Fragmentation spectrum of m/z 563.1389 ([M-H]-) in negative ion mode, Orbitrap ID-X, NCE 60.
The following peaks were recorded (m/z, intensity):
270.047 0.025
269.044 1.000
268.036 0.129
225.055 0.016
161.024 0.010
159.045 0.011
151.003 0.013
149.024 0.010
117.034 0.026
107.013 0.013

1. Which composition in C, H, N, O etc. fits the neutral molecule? C26H28O14
2. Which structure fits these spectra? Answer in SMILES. O=c1cc(-c2ccc(O)cc2)oc2cc(OC3OC(CO)C(O)C(O)C3OC3OCC(O)(CO)C3O)cc(O)c12
3. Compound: apiin
4. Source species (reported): Petroselinum crispum, Linum salsoloides, Limonium axillare, Lens culinaris and 1 more
